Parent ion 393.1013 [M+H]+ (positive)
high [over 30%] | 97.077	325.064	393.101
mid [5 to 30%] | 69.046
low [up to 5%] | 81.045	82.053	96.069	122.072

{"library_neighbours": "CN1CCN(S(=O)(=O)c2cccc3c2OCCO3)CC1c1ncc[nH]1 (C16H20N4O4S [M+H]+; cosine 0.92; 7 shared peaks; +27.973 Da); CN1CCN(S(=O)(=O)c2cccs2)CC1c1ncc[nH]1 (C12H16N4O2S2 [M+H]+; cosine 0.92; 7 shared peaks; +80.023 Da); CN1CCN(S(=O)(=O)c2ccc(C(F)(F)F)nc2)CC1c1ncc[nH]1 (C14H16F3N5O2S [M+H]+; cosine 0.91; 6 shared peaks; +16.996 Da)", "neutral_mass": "392.0930", "candidate_formulas": "C14H19Cl2FN6O2 (+2.5 ppm), C15H16F4N4O2S (+2.6 ppm), C10H17ClF4N8S (+4.8 ppm), C15H21F5O2S2 (+9.5 ppm); 187 CHNOPSFCl formulas within 10 ppm", "formula": "C15H16F4N4O2S", "rdbe": "8", "groups": "tertiary amine, sulfonamide, benzene ring, piperazine, imidazole, trifluoromethyl, aryl fluoride", "smiles": "CN1CCN(S(=O)(=O)c2ccc(F)cc2C(F)(F)F)CC1c1ncc[nH]1", "name": "4-[4-fluoro-2-(trifluoromethyl)benzenesulfonyl]-2-(1H-imidazol-2-yl)-1-methylpiperazine", "instrument": "Bruker timsTOF Pro 2", "collision_energy": "stepped 20/40/60 eV", "ccs": "173.5"}
